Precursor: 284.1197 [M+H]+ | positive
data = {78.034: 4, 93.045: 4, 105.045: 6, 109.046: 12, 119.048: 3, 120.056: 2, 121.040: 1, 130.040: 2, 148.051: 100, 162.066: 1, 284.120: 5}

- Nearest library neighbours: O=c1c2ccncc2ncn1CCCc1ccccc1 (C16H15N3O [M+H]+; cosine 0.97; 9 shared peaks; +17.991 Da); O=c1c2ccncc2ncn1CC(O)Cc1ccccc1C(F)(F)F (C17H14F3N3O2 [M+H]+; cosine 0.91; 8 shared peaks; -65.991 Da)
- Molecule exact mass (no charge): 283.1121
- Formula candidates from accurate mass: C16H14FN3O (+1.2 ppm), C19H13N3 (+5.2 ppm), C9H11F2N9 (+6.6 ppm); 22 CHNOPSFCl formulas within 10 ppm
- Assigned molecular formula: C16H14FN3O
- Candidate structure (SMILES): c12cnccc1c(=O)n(CCCc1cccc(F)c1)cn2
- Instrument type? Bruker timsTOF Pro 2
- Which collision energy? 40 eV
- Collision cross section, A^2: 157.7
